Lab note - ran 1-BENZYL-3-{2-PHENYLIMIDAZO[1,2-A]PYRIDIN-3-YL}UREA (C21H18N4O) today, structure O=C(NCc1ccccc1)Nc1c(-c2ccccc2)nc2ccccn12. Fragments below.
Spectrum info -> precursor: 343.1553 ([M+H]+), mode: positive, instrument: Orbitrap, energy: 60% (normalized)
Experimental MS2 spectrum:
strong (>30%): 236.082
medium (5-30%): 91.054 96.044 181.076 183.092 208.087 210.103
weak (<5%): 209.071
